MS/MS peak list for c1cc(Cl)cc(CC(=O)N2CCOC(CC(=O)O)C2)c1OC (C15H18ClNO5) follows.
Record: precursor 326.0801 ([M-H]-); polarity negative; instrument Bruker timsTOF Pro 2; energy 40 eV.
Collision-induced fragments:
m/z 100.076/6%,125.015/4%,140.003/73%,144.066/100%,155.027/14%,165.983/75%,181.006/24%
